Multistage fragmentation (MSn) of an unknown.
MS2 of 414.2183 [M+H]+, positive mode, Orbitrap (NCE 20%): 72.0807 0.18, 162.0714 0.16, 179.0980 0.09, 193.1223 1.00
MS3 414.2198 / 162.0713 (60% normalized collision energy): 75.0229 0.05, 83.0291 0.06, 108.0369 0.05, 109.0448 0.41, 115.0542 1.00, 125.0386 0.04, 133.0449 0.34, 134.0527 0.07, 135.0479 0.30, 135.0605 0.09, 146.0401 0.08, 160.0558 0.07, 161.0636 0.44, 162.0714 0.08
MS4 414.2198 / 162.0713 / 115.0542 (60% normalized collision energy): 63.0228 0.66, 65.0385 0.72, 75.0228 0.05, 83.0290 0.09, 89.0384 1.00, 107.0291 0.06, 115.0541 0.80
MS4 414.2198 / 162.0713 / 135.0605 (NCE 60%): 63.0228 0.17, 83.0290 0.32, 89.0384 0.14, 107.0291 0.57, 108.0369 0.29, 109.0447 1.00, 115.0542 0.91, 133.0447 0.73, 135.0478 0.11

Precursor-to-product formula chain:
C23H29FN3O3+, minus C13H20N2O3 gives C10H9FN+, minus CH2FN gives C9H7+
C23H29FN3O3+, minus C13H20N2O3 gives C10H9FN+, minus CHN gives C9H8F+
Q: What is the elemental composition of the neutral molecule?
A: C23H28FN3O3
Q: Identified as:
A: 1-[1-(3,4-dimethoxyphenyl)-2-methylpropyl]-3-[2-(5-fluoro-1H-indol-3-yl)ethyl]urea
Q: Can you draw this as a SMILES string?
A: c1(F)ccc2[nH]cc(CCNC(=O)NC(c3ccc(OC)c(OC)c3)C(C)C)c2c1
